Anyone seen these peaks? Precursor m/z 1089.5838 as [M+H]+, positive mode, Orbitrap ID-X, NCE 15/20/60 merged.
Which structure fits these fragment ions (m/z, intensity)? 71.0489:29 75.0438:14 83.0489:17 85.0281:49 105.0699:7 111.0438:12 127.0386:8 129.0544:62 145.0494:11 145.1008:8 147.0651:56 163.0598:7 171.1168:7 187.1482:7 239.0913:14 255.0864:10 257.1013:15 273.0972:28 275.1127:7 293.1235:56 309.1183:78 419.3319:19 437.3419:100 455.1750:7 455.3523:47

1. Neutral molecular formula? C54H88O22
2. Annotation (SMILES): CC1OC(OC2C(OC3CCC4(C)C(CCC5(C)C4C=CC46OCC7(CCC(C)(C)CC74)C(OC4OC(C)C(O)C(O)C4O)CC56C)C3(C)CO)OC(CO)C(O)C2OC2OC(CO)C(O)C(O)C2O)C(O)C(O)C1O
